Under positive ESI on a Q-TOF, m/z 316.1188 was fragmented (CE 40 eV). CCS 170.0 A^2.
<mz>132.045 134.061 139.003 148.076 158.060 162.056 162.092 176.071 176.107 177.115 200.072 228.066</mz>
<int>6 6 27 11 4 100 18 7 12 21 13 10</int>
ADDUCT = [M+H]+
NEUTRAL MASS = 315.1107
CANDIDATE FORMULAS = C17H17NO5 (+2.7 ppm), C12H18ClF4N3 (-3.2 ppm), C12H23F2NO2S2 (-7.3 ppm); 42 CHNOPSFCl formulas within 10 ppm
FORMULA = C17H17NO5
PRECURSOR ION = C17H18NO5+
SMILES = COc1ccc2c(c1)CCCCN2C(=O)c1cc(C(=O)O)co1
